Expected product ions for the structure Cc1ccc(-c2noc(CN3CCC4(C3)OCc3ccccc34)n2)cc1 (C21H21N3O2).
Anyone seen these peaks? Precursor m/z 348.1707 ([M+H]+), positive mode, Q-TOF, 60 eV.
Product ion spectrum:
91.0553: 32 = C7H7+; 105.0707: 47 = C8H9+; 115.0551: 34 = C9H7+; 117.0708: 59 = C9H9+; 119.0499: 67 = C8H7O+; 132.0817: 100 = C9H10N+; 145.0658: 59 = C10H9O+; 160.0768: 43 = C10H10NO+
Collision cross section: 192.0
